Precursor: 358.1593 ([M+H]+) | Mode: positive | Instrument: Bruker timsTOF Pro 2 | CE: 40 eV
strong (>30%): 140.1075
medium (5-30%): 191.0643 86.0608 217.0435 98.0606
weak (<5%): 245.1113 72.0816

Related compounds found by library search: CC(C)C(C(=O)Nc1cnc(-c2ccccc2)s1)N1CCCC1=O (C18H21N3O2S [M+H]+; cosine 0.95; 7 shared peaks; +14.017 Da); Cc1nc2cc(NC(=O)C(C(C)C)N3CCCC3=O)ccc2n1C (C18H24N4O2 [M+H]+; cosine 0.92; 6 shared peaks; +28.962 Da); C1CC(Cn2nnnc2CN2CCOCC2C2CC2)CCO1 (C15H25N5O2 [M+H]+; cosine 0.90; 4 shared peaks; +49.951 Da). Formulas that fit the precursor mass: C19H23N3O2S (+2.6 ppm), C16H27ClF3NS (+4.3 ppm), C14H21F2N7S (-7.6 ppm); 65 CHNOPSFCl formulas within 10 ppm. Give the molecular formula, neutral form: C19H23N3O2S. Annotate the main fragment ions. 245.1113 C14H17N2S+; 217.0435 C11H9N2OS+; 191.0643 C10H11N2S+; 140.1075 C8H14NO+; 98.0606 C5H8NO+; 86.0608 C4H8NO+. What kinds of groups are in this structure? amide, lactam, benzene ring, thiazole. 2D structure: Cc1nc(-c2ccccc2)sc1NC(=O)C(C(C)C)N1CCCC1=O. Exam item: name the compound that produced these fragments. 3-methyl-N-(4-methyl-2-phenyl-1,3-thiazol-5-yl)-2-(2-oxopyrrolidin-1-yl)butanamide.
